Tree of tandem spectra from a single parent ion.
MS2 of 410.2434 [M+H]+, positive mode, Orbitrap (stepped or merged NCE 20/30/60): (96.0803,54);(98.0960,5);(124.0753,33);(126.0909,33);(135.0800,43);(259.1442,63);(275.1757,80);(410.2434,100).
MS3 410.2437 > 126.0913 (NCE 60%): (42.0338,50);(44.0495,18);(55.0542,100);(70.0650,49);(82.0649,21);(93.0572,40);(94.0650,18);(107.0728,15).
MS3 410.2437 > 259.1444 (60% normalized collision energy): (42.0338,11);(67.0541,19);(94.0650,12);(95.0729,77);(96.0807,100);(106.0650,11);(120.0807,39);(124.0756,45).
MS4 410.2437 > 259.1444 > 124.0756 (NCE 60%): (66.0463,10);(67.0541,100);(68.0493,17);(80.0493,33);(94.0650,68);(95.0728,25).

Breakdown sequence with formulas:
C24H32N3O3+ -(C17H20N2O2)-> C7H12NO+
C24H32N3O3+ -(C9H13NO)-> C15H19N2O2+ -(C8H9NO)-> C7H10NO+
Formula: C24H31N3O3
Smiles: COc1ccc(CCNC(=O)C2CCN(CC(=O)Nc3ccc(C)cc3)CC2)cc1
